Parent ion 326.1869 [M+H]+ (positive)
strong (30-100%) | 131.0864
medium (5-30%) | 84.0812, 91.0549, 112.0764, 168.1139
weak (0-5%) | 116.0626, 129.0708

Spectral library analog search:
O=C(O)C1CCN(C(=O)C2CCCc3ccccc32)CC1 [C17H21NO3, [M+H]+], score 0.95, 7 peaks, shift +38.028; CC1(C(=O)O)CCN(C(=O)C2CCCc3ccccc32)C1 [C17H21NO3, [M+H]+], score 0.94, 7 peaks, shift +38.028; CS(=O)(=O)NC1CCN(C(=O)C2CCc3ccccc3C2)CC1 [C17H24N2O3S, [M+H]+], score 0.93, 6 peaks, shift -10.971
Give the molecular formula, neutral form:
C19H23N3O2
Which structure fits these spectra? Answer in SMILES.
Cc1noc(C2CCN(C(=O)C3CCCc4ccccc43)CC2)n1
Which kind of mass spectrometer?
Bruker timsTOF Pro 2
Which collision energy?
40 eV
Collision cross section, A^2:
180.3
